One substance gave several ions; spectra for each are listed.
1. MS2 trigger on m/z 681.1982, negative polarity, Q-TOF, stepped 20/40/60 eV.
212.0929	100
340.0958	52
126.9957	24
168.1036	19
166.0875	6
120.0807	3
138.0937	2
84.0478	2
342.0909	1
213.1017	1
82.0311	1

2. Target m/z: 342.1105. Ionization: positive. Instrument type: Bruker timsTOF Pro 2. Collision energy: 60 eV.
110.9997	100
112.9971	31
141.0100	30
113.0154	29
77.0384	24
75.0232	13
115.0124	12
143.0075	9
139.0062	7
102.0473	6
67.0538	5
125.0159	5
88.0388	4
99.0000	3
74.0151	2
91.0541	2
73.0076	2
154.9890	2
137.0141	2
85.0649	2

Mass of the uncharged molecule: 341.1027 from 681.1982 as [2M-H]-, 341.1032 from 342.1105 as [M+H]+.
Formula	C16H20ClNO5
Fragments	from the [2M-H]- precursor, 340.0958 C16H19ClNO5-, 212.0929 C10H14NO4-, 168.1036 C9H14NO2-, 166.0875 C9H12NO2-, 126.9957 C6H4ClO-
Smiles	c1cc(Cl)ccc1OCCC(=O)N(CC(=O)O)C1CCOCC1
